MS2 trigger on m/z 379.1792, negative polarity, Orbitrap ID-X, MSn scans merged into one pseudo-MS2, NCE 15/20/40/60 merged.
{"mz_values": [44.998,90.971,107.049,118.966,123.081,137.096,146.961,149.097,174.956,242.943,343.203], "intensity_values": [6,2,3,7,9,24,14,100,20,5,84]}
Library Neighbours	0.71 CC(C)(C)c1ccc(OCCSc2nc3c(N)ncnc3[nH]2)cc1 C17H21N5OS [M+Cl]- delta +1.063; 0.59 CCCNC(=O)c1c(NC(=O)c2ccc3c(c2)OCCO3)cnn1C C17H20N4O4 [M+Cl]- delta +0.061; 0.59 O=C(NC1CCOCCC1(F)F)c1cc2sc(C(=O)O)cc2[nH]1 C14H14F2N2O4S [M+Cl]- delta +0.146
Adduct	[M+Cl]-
Formula	C20H28N2O3
Precursor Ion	C20H28ClN2O3-
Fragments	343.203 C20H27N2O3-, 149.097 C10H13O-, 137.096 C9H13O-, 123.081 C8H11O-
Rdbe	8
Smiles	Cc1ccc(C(C)C)c(OCC(=O)NN=C2CC(=O)CC(C)(C)C2)c1
Name	N'-[(1Z)-3,3-dimethyl-5-oxocyclohexylidene]-2-[5-methyl-2-(propan-2-yl)phenoxy]acetohydrazide
